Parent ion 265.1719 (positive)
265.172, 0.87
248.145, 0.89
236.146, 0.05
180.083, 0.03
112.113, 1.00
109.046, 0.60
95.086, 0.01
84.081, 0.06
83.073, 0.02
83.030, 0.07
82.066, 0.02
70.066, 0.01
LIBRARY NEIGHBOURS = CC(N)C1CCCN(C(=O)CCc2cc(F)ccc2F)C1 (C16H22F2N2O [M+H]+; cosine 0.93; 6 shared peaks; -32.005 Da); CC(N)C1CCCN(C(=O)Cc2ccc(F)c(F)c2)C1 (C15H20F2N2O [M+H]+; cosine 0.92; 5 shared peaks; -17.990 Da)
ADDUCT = [M+H]+
CANDIDATE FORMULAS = C13H26FO2P (-3.1 ppm), C15H21FN2O (+3.1 ppm), C14H26ClFO (-3.8 ppm), C18H20N2 (+7.5 ppm), C8H18F2N8 (+9.0 ppm); 10 CHNOPSFCl formulas within 10 ppm
FORMULA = C15H21FN2O
FRAGMENTS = 248.145 C15H19FNO+, 236.146 C14H19FNO+, 112.113 C7H14N+, 109.046 C7H6F+, 84.081 C5H10N+
DIAGNOSTIC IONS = 109.046 = fluorobenzyl, 84.081 = tetrahydropyridinium (piperidine type)
RDBE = 6
SMILES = CC(N)C1CCCN(C(=O)Cc2cccc(F)c2)C1
INSTRUMENT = Bruker timsTOF Pro 2
COLLISION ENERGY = 20/40/60 eV combined
CCS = 158.9
